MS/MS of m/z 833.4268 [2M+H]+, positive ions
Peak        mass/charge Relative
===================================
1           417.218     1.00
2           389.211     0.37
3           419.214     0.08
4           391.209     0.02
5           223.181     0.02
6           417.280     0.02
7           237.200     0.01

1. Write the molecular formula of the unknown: C21H29ClN6O
2. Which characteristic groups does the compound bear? amide; tertiary amine; benzene ring; piperidine; aryl chloride
3. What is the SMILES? CCC(C(=O)N1CCCC2(CCN(C)CC2)C1)n1nnc(-c2ccc(Cl)cc2)n1
4. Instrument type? Bruker timsTOF Pro 2
5. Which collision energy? 40 eV
6. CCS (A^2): 283.9
